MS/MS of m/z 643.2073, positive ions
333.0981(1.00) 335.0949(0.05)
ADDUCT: [2M+Na]+
FORMULA: C15H19ClN2O3
RDBE: 7
INSTRUMENT: Bruker timsTOF Pro 2
COLLISION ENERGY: stepped 20/40/60 eV
CCS: 236.9
